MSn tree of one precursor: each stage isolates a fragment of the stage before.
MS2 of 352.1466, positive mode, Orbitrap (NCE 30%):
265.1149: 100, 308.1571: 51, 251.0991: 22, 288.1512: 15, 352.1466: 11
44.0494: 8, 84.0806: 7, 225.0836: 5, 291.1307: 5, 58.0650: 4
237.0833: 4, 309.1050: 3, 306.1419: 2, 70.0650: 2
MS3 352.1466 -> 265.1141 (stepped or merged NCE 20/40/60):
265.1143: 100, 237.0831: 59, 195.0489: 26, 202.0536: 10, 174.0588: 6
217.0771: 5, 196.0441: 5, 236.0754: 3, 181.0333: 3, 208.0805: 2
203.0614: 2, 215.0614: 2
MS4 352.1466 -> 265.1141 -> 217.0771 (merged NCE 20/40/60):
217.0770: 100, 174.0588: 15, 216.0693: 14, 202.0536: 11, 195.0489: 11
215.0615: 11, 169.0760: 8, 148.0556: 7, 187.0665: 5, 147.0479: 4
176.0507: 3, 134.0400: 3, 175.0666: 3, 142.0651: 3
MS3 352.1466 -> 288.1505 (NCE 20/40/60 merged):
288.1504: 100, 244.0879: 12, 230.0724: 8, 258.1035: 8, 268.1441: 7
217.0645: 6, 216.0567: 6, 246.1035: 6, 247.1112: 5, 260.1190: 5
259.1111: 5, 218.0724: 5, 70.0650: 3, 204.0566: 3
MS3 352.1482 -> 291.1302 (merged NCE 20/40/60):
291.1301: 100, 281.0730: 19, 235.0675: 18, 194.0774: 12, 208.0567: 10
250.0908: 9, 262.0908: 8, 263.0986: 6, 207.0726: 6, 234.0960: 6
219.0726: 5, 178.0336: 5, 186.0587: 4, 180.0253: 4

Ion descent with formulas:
C17H20F2N3O3+ -(CHFO2)-> C16H19FN3O+
C17H20F2N3O3+ -(CH3NO2)-> C16H17F2N2O+
adduct: [M+H]+
formula: C17H19F2N3O3
smiles: CCn1cc(C(=O)O)c(=O)c2cc(F)c(N3CCNC(C)C3)c(F)c21
name: lomefloxacin
